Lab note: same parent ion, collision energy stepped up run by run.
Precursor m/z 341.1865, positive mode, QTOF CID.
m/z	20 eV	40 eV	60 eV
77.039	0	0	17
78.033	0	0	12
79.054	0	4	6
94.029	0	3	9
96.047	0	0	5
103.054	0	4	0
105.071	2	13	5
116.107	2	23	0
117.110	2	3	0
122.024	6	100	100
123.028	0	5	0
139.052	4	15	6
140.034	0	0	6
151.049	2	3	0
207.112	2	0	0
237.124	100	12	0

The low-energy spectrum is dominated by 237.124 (C12H17N2O3+), the high-energy spectrum by 122.024 (C6H4NO2+).
Question: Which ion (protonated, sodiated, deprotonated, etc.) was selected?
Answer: [M+H]+
Question: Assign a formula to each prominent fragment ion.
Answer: 237.124 C12H17N2O3+, 122.024 C6H4NO2+, 116.107 C6H14NO+, 105.071 C8H9+, 78.033 C5H4N+, 77.039 C6H5+
Question: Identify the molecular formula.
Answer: C20H24N2O3
Question: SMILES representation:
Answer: CC(Oc1ccc(C(=O)NCCC2CCCO2)cn1)c1ccccc1
